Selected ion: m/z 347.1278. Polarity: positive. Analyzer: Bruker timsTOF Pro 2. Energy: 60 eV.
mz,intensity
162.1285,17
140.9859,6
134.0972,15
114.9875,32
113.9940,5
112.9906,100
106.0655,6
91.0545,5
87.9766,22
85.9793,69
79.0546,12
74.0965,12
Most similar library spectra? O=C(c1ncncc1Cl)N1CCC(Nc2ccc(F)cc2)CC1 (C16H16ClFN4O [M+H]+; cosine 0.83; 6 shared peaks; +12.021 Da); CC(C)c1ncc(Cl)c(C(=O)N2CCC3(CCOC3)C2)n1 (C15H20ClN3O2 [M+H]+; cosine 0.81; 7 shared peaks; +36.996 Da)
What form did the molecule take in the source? [M+H]+
Determine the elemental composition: C17H19ClN4O2
Assign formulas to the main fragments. 162.1285 C11H16N+, 134.0972 C9H12N+, 112.9906 C4H2ClN2+, 79.0546 C6H7+, 74.0965 C4H12N+
Are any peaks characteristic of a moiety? 91.0545 = benzyl/tropylium
Detected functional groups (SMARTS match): amide; benzene ring; pyrimidine; aryl chloride
Output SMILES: CCN(CC)C(=O)C(NC(=O)c1ncncc1Cl)c1ccccc1
Best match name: 2-[(5-chloropyrimidin-4-yl)formamido]-N,N-diethyl-2-phenylacetamide
